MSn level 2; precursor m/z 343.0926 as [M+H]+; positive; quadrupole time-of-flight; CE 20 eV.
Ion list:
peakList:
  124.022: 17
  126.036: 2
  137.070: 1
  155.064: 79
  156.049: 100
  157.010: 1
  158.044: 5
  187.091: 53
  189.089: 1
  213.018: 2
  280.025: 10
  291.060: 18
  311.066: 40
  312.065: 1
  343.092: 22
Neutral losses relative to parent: CH4O (methanol) to 311.066. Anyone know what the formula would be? C15H16F2N2O3S. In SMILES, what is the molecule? COC(C)c1nc(CN(C)C(=O)c2c(O)cc(F)cc2F)cs1.
